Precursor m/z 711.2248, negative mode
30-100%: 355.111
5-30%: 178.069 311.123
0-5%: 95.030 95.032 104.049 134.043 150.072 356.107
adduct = [2M-H]-
formula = C19H17FN2O4
fragments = 150.072 C9H9FN-, 104.049 C7H6N-
groups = carboxylic acid, amide, lactam, benzene ring, aryl fluoride
smiles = O=C(O)c1ccc(CNC(=O)c2cc(N3CCCC3=O)ccc2F)cc1
instrument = Bruker timsTOF Pro 2
collision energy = stepped 20/40/60 eV
ccs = 256.9
